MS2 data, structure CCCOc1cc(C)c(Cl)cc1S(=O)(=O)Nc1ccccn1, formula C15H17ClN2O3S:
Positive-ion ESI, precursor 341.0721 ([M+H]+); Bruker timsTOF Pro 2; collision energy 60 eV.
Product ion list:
>30%	77.0393 [C6H5+] 78.0351 [C5H4N+] 95.0614 [C5H7N2+] 112.0083 160.9832 [C6H6ClOS+]
5-30%	93.0457 94.0532 [C5H6N2+] 97.0113 99.0001 107.0497 [C7H7O+] 109.0110 110.0192 129.0109 142.0185 [C7H7ClO+] 144.9883 [C6H6ClS+] 198.0798
CCS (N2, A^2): 176.3
